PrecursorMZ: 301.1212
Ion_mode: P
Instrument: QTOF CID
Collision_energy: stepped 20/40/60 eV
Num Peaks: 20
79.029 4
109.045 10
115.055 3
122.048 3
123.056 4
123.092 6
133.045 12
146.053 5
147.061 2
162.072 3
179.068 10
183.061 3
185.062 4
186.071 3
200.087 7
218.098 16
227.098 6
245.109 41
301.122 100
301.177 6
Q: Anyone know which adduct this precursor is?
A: [M+H]+
Q: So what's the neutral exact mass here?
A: 300.1135
Q: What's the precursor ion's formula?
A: C14H14FN6O+
Q: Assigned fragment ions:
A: 179.068 C6H7N6O+, 162.072 C10H9FN+, 146.053 C10H7F+, 133.045 C9H6F+, 109.045 C7H6F+
Q: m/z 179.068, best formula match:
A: C6H7N6O+
Q: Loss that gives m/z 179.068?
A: C8H7F
Q: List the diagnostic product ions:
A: 109.045 = fluorobenzyl
Q: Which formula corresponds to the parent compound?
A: C14H13FN6O
Q: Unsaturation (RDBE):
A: 11
Q: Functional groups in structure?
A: alcohol, aniline nitrogen, benzene ring, pyrrolidine, aryl fluoride
Q: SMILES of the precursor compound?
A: OC1CC(c2cccc(F)c2)N(c2ccc3nnnn3n2)C1
